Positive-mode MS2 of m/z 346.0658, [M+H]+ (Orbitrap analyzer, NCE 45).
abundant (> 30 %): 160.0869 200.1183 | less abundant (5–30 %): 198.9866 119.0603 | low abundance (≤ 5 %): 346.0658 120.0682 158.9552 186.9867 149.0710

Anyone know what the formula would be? C15H16BrN5
Key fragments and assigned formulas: 200.1183 C12H14N3+; 198.9866 C7H8BrN2+; 160.0869 C9H10N3+; 120.0682 C7H8N2+; 119.0603 C7H7N2+
What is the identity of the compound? 2-{3-[(4-bromo-1H-pyrazol-1-yl)methyl]azetidin-1-yl}-4,6-dimethylpyridine-3-carbonitrile
Structural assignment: Cc1cc(C)c(C#N)c(N2CC(Cn3cc(Br)cn3)C2)n1
